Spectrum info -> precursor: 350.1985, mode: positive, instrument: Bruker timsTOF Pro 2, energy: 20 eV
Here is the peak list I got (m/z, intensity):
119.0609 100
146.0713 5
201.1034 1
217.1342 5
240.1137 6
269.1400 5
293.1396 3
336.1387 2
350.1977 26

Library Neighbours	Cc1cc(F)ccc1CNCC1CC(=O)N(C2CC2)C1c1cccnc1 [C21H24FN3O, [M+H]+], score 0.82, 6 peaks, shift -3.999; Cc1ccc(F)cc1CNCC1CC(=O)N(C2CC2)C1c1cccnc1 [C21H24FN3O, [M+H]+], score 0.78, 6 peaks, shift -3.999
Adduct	[M+H]+
Candidate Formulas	C9H26ClF2N9O (-1.3 ppm), C20H23N5O (+2.8 ppm), C16H29ClFN3O2 (-5.8 ppm), C11H26F3N5O4 (-7.1 ppm), C9H25F2N7O5 (+7.7 ppm); 27 CHNOPSFCl formulas within 10 ppm
Formula	C20H23N5O
Fragments	269.1400 C15H17N4O+, 240.1137 C14H14N3O+, 119.0609 C7H7N2+
Smiles	Cn1cc(CNCC2CC(=O)N(C3CC3)C2c2cccnc2)cc1C#N
